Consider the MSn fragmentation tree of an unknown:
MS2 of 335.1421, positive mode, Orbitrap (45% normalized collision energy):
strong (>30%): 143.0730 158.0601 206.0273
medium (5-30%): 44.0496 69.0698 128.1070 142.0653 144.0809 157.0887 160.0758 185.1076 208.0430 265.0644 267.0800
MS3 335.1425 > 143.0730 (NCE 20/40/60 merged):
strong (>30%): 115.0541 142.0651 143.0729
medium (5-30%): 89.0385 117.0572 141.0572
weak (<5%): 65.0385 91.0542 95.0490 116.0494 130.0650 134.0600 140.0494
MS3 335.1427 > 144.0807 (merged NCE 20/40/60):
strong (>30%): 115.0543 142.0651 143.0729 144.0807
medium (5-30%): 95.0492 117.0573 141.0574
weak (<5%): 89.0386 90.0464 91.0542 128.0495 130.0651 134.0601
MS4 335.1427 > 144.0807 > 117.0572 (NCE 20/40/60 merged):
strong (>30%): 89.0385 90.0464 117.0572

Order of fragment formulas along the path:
C17H23N2O3S+ -(C7H14NO3S)-> C10H9N+
C17H23N2O3S+ -(C7H13NO3S)-> C10H10N+ -(C2H3)-> C8H7N+
Adduct: [M+H]+
Formula: C17H22N2O3S
Smiles: CCC1(C)COCCN1S(=O)(=O)c1c(C)ccc2ncccc12
